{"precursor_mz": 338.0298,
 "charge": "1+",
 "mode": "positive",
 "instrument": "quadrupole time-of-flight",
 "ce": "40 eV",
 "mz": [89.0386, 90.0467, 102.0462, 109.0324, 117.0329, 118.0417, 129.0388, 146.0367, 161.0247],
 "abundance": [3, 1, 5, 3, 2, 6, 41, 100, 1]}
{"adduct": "[M+H]+", "formula": "C15H9F2NO4S", "smiles": "c1c(S(=O)(=O)Nc2c(F)cccc2F)ccc2oc(=O)ccc12"}
